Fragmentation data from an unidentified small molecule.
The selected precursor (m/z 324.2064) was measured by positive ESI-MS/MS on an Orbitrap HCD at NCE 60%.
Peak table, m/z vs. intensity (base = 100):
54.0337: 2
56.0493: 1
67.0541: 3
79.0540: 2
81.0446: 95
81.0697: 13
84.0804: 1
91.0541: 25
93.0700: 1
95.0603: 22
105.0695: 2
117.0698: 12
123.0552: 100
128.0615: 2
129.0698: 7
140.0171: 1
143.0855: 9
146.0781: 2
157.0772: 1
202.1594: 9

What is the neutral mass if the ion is [M+H]+? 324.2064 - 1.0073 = 323.1991 Da.
Neutral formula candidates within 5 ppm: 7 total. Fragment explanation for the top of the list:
C12H29N5O3S 0.0 ppm, 6%
C10H23F2N9O -0.7 ppm, 50%
C20H25N3O -2.0 ppm, 95%
C15H25F4N3 +2.1 ppm, 45%
C13H22FN9 +2.8 ppm, 63%
Unlike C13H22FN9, C20H25N3O can explain m/z 123.0552, namely as C6H7N2O+.
Assigned: C20H25N3O; ppm error -2.0; rings + double bonds 10.
Fragment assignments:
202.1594 C14H20N+, loss of C6H6N2O
123.0552 C6H7N2O+, loss of C14H19N
117.0698 C9H9+, loss of C11H17N3O
95.0603 C5H7N2+, loss of C15H19NO
91.0541 C7H7+, loss of C13H19N3O; benzyl/tropylium
81.0697 C6H9+, loss of C14H17N3O
81.0446 C4H5N2+, loss of C16H21NO
Output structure O=C(CCc1ncc[nH]1)N1C2CCC1CC(Cc1ccccc1)C2, formula C20H25N3O.
